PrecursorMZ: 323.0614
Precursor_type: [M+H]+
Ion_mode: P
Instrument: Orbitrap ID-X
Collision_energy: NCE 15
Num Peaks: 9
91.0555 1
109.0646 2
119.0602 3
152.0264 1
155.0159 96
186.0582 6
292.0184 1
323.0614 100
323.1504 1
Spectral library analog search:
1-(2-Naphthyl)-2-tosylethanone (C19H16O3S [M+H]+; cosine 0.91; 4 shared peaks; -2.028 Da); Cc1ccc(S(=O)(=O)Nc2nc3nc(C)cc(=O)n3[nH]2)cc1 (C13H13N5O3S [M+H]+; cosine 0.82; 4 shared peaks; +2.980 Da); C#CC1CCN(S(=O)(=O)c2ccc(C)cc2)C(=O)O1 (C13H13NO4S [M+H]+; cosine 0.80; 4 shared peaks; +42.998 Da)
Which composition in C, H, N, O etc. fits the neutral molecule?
C15H15ClN2O2S
Compound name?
(E)-4-chloro-N-methyl-N'-tosylbenzimidamide
SMILES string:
CN=C(NS(=O)(=O)c1ccc(C)cc1)c1ccc(Cl)cc1
